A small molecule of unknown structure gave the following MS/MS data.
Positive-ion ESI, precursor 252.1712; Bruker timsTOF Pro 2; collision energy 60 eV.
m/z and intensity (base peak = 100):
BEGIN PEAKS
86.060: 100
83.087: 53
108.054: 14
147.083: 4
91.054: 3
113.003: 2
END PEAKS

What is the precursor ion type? [M+H]+. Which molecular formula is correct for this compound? C13H21N3O2. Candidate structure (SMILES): N(C)(C(=O)NC1CCCCC1)c1c(C)noc1C.
